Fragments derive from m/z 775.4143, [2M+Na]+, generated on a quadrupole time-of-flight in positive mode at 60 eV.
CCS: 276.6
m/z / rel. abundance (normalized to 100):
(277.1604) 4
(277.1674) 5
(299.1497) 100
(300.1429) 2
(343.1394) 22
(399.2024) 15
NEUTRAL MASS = 376.2111
PRECURSOR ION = C38H56N8NaO8+
FORMULA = C19H28N4O4
SMILES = C1CCC(C(=O)Nc2cccc(NC(N)=O)c2)C(C)N1C(=O)OC(C)(C)C
NAME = tert-butyl (2R,3R)-3-{[3-(carbamoylamino)phenyl]carbamoyl}-2-methylpiperidine-1-carboxylate
